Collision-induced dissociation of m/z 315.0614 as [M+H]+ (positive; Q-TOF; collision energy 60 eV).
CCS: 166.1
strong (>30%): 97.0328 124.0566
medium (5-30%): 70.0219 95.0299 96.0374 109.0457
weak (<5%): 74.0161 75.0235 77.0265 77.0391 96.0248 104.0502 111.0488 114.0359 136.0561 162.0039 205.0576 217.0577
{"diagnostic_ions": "77.0391 = phenyl", "formula": "C13H12F2N2O3S", "smiles": "O=S(=O)(c1cncc(F)c1)N(CCO)c1cccc(F)c1"}
